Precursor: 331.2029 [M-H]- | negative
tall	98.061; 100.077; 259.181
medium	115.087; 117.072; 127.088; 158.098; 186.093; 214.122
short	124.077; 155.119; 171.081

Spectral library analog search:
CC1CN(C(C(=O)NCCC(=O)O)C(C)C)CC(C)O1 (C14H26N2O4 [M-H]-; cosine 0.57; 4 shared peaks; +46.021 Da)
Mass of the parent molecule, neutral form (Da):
332.2100
Candidate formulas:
C19H28N2O3 (+0.6 ppm), C13H29N6O2P (+3.7 ppm), C18H33ClO3 (-5.0 ppm), C19H31ClF2 (+5.8 ppm), C19H28F4 (-7.6 ppm); 17 CHNOPSFCl formulas within 10 ppm
Proposed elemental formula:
C19H28N2O3
Which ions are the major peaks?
259.181 C16H23N2O-; 117.072 C9H9-; 115.087 C5H11N2O-; 100.077 C5H10NO-; 98.061 C5H8NO-
Resolved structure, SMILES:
CCN(CC)C(=O)C(C)N1CCC(c2ccccc2C(=O)O)CC1
MS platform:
Bruker timsTOF Pro 2
CE:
40 eV
Collision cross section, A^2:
183.1
